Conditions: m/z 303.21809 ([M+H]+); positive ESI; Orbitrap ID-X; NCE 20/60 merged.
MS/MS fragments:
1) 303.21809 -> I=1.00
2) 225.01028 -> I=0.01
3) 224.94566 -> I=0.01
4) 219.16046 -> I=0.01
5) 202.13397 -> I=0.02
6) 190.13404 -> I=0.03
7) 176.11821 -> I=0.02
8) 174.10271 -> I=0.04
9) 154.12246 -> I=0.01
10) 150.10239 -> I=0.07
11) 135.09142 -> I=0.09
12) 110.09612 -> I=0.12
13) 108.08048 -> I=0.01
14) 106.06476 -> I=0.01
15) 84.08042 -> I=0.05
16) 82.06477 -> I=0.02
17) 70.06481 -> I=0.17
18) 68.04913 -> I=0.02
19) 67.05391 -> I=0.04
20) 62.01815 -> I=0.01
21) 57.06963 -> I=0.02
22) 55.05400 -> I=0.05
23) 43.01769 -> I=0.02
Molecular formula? C17H26N4O
Which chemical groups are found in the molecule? tertiary amine; pyrrolidine; pyrimidine
Compound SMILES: Cc1cc(NC2CCN(C3CCOCC3)C2)nc(C2CC2)n1
